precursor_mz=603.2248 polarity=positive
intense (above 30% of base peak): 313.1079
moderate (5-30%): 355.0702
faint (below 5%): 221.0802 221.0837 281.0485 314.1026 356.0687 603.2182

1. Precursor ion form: [2M+Na]+
2. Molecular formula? C14H15FN4O2
3. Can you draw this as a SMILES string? O=C(c1ncn(-c2ccccc2)n1)N1CC(F)CC1CO
4. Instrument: Bruker timsTOF Pro 2
5. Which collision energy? 20 eV
6. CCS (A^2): 238.0
